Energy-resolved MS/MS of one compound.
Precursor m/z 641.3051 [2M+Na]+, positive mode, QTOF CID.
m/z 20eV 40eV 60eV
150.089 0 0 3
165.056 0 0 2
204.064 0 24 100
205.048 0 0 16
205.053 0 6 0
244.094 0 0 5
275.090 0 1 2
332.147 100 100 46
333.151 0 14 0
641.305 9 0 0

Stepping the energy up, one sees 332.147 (C16H23NNaO5+) lose its lead to 204.064 (C9H11NNaO3+).
- Formula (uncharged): C16H23NO5
- Which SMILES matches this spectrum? COc1cccc(C(=O)NC(C)(C)C(C)(C)C(=O)O)c1OC
- What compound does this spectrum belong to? 3-[(2,3-dimethoxyphenyl)formamido]-2,2,3-trimethylbutanoic acid
